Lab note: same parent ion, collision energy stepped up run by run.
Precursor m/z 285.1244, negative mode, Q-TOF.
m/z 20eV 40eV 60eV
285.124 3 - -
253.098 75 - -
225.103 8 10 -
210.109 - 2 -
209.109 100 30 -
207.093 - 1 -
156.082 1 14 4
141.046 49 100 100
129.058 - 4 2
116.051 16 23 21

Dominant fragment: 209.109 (C14H13N2-) at low energy, 141.046 (C9H5N2-) at high energy.
{"adduct": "[M-H]-", "fragments": "253.098 C15H13N2O2-; 225.103 C14H13N2O-; 209.109 C14H13N2-; 141.046 C9H5N2-; 116.051 C8H6N-", "formula": "C16H18N2O3", "smiles": "O(C)C(=O)C1(NC(=O)c2cccc3cc[nH]c23)CCCC1", "name": "methyl 1-(1H-indole-7-amido)cyclopentane-1-carboxylate"}
